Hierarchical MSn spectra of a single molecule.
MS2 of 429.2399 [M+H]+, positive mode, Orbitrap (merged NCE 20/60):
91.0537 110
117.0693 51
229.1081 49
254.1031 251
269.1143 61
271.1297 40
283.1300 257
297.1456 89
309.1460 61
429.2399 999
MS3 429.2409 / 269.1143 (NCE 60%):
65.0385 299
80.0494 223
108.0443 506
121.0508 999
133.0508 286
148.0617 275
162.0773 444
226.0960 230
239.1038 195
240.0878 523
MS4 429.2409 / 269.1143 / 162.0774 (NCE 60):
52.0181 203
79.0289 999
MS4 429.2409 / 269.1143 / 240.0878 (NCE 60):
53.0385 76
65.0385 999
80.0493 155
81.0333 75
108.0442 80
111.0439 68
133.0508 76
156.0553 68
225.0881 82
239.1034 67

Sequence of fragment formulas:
C25H29N6O+, minus C12H16 gives C13H13N6O+, minus C6H5NO gives C7H8N5+
C25H29N6O+, minus C12H16 gives C13H13N6O+, minus CH3N gives C12H10N5O+
formula: C25H28N6O
smiles: COc1ccc(Nc2nc(N3CCC(Cc4ccccc4)CC3)nc3c2cnn3C)cc1
name: 6-(4-benzylpiperidin-1-yl)-N-(4-methoxyphenyl)-1-methyl-1H-pyrazolo[3,4-d]pyrimidin-4-amine
